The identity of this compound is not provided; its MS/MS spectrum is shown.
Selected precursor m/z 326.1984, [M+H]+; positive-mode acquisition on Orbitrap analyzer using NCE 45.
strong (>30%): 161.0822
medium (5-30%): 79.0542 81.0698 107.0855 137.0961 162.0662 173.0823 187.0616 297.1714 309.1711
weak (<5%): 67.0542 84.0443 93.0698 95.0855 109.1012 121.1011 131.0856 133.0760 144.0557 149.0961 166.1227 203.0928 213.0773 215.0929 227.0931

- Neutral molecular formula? C18H23N5O
- Connectivity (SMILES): O=C(CC1CNC2CCCCC12)Nc1cncc(-c2ccn[nH]2)c1
